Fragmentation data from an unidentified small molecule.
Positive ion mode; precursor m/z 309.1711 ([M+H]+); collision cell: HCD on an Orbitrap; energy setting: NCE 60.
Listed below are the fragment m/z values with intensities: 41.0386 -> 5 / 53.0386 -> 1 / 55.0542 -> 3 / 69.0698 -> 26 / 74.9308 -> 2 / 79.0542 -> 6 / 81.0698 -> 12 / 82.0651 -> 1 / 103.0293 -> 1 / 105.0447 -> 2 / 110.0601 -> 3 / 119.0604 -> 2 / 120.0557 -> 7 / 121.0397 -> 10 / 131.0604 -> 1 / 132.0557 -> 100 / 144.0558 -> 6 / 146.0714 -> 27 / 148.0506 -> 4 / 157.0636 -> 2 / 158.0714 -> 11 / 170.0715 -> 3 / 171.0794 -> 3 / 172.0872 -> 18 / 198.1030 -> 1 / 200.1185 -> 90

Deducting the [M+H]+ adduct from the precursor gives 309.1711 - 1.0073 = 308.1638 Da.
5 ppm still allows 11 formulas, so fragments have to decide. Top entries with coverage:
C18H20N4O +0.4 ppm, 99%
C10H22ClFN8 -0.6 ppm, 46%
C8H18F2N10O +1.7 ppm, 53%
C10H24N6O3S +2.5 ppm, 44%
C15H21FN4O2 -3.3 ppm, 98%
best_formula=C18H20N4O ppm_error=+0.4 rdbe=11
Proposed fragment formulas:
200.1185 C12H14N3+, loss of C6H7NO
172.0872 C10H10N3+, loss of C8H11NO
158.0714 C9H8N3+, loss of C9H13NO
146.0714 C8H8N3+, loss of C10H13NO
132.0557 C7H6N3+, loss of C11H15NO
81.0698 C6H9+, loss of C12H12N4O
69.0698 C5H9+, loss of C13H12N4O
These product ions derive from Cc1cccnc1OCC1CCN(c2cccc(C#N)n2)CC1, molecular formula C18H20N4O.
